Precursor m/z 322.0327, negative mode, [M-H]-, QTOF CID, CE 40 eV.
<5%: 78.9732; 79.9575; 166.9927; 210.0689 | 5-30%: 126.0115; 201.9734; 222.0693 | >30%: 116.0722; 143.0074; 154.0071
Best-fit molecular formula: C12H15ClFNO4S
Rings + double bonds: 5
Best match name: (2S)-2-[(5-chloro-2-fluorophenyl)methanesulfonamido]-3-methylbutanoic acid
Candidate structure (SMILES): CC(C)C(NS(=O)(=O)Cc1cc(Cl)ccc1F)C(=O)O
